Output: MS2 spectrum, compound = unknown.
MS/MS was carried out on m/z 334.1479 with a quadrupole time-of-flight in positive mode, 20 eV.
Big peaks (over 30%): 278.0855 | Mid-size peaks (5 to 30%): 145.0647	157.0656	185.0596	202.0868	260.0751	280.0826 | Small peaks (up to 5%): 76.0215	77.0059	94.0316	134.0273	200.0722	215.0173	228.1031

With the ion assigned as [M+H]+, the free molecule has mass 334.1479 - 1.0073 = 333.1406.
Candidates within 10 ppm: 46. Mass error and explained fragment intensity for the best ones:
C18H23NO3S +2.3 ppm, 96%
C8H21F2N7O3S +3.5 ppm, 92%
C12H24N5O2PS +5.4 ppm, 89%
C11H20FN7O2S +6.9 ppm, 92%
C18H23NO3S (+2.3 ppm, RDBE 8) gives the best fit to the product ions.
Fragment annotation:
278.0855 C14H16NO3S+, loss of butene (C4H8)
260.0751 C14H14NO2S+, loss of C4H10O
202.0868 C12H12NO2+, loss of C6H12OS
185.0596 C12H9O2+, loss of C6H15NOS
157.0656 C11H9O+, loss of C7H15NO2S
145.0647 C10H9O+, loss of C8H15NO2S
134.0273 C4H8NO2S+, loss of C14H16O
77.0059 C2H5OS+, loss of C16H19NO2
Answer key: N-[2-(2-methylpropane-2-sulfinyl)ethyl]-2-(naphthalen-2-yloxy)acetamide (C18H23NO3S); SMILES CC(C)(C)S(=O)CCNC(=O)COc1ccc2ccccc2c1
